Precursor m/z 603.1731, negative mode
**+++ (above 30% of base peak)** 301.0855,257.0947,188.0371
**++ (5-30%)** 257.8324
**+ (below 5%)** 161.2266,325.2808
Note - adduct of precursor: [2M-H]-
Mass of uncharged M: 302.0903
Molecular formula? C15H14N2O5
Main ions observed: 257.0947 C14H13N2O3-
From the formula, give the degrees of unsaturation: 10
Enter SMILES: c1(-c2ccccc2)nc(C(=O)N2CCOCC2C(=O)O)co1
Molecule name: 4-(2-phenyl-1,3-oxazole-4-carbonyl)morpholine-3-carboxylic acid
Instrument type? Bruker timsTOF Pro 2
Which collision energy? 40 eV
CCS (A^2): 223.6
